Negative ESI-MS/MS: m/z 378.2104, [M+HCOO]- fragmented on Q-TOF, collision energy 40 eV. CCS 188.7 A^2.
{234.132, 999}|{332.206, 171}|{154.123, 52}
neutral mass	333.2116
candidate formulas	C12H27N7O4 (-0.8 ppm), C20H31NOS (-1.3 ppm), C17H29F2NO3 (+1.9 ppm); 13 CHNOPSFCl formulas within 10 ppm
formula	C17H29F2NO3
fragments	332.206 C17H28F2NO3-; 234.132 C11H18F2NO2-; 154.123 C9H16NO-
smiles	O=C(NC(CCO)C1CCCCC1)C(F)(F)C1(O)CCCCC1
